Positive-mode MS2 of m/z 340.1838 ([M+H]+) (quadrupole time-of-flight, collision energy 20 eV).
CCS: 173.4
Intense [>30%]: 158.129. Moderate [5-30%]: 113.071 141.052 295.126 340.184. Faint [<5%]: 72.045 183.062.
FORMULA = C17H23F2N3O2
SMILES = CC(CC(=O)N1CCN(C(=O)N(C)C)CC1)c1ccc(F)cc1F
